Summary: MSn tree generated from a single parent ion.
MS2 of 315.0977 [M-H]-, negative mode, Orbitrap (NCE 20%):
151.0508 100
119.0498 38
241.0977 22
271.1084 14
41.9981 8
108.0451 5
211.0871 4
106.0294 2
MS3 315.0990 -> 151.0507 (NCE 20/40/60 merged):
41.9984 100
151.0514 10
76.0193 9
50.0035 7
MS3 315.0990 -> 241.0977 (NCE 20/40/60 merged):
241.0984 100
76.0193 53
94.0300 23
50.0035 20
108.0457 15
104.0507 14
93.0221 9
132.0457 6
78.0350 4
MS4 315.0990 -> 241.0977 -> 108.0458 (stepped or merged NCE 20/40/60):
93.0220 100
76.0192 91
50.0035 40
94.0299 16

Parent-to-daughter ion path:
C16H15N2O5- -(C9H8O3)-> C7H7N2O2-
C16H15N2O5- -(C2H2O3)-> C14H13N2O2- -(C8H7NO)-> C6H6NO-
{"formula": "C16H16N2O5", "smiles": "COc1ccc(C(=O)NCc2ccc(OC)c(C(=O)O)c2)cn1"}
